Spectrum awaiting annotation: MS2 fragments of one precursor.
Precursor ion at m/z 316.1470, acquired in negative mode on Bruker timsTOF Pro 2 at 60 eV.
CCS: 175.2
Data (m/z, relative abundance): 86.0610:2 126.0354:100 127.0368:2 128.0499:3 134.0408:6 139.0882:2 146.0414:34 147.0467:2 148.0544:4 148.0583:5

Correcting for [M-H]-, the parent compound comes out at 316.1470 + 1.0073 = 317.1543 Da.
Formula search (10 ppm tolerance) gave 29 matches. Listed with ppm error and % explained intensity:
C18H24NO2P -0.6 ppm, 71%
C8H22F2N7O2P +0.7 ppm, 95%
C17H20FN3O2 +1.0 ppm, 99%
C17H23N3OS -6.0 ppm, 96%
C13H16FN9 +9.5 ppm, 96%
Most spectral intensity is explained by C17H20FN3O2; it sits at +1.0 ppm with RDBE 9.
The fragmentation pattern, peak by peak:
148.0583 C9H7FN-, loss of C8H12N2O2
146.0414 C9H5FN-, loss of C8H14N2O2
134.0408 C8H5FN-, loss of C9H14N2O2
126.0354 C9H4N-, loss of C8H15FN2O2
Pieces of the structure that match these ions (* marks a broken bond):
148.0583 *Cc1c[nH]c2ccc(F)cc12
146.0414 *Cc1c[nH]c2ccc(F)cc12
134.0408 *c1c[nH]c2ccc(F)cc12
126.0354 *Cc1c[nH]c2ccc(*)cc12
Answer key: 2-(5-fluoro-1H-indol-3-yl)-N-(1-propanoylpyrrolidin-3-yl)acetamide (C17H20FN3O2); SMILES CCC(=O)N1CCC(NC(=O)Cc2c[nH]c3ccc(F)cc23)C1
